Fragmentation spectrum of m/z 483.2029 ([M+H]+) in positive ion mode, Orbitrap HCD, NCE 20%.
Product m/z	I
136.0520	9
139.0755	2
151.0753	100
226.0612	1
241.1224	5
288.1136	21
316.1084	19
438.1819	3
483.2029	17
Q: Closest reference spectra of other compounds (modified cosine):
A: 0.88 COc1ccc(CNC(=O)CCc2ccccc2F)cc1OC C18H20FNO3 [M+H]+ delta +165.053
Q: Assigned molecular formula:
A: C28H26N4O4
Q: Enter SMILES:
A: C(C(=O)NCc1cccc(OC)c1OC)n1c2ccccc2c2ncn(Cc3ccccc3)c(=O)c21
